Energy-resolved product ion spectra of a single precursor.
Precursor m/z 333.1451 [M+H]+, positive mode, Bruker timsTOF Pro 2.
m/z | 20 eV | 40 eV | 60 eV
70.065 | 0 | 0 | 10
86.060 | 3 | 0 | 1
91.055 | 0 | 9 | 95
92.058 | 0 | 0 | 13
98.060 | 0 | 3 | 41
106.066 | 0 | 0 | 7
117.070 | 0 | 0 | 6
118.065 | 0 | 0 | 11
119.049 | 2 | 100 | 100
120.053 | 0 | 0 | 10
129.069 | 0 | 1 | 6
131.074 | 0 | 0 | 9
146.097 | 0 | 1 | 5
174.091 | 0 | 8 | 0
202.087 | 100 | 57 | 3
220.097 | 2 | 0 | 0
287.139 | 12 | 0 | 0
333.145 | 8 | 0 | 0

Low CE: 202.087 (C12H12NO2+) most intense. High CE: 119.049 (C8H7O+) most intense.
1. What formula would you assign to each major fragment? 287.139 C16H19N2O3+; 202.087 C12H12NO2+; 119.049 C8H7O+; 118.065 C8H8N+; 98.060 C5H8NO+; 91.055 C7H7+
2. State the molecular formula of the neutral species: C17H20N2O5
3. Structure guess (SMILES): O=C(O)C1COCCN1C(=O)c1cccc(CN2CCCC2=O)c1
